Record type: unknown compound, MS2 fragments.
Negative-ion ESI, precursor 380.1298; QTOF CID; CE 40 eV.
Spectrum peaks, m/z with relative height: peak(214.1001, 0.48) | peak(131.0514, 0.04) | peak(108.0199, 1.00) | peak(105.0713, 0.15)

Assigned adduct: [M+HCOO]-. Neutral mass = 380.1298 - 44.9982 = 335.1316 Da.
57 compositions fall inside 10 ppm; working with C16H21N3O3S (+3.7 ppm; RDBE 8).
Interpreting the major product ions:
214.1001 C12H12N3O-, loss of C5H10O4S
131.0514 C9H7O-, loss of C8H15N3O4S
108.0199 C4H2N3O-, loss of C13H20O4S
105.0713 C8H9-, loss of C9H13N3O5S
Which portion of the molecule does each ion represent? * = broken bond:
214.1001 *n1cc(NC(=O)Cc2ccccc2C)cn1
131.0514 *C(=O)Cc1ccccc1C
108.0199 *C(=O)Nc1cnn(*)c1
105.0713 *Cc1ccccc1C
ID: CCS(=O)(=O)CCn1cc(NC(=O)Cc2ccccc2C)cn1  FORMULA: C16H21N3O3S
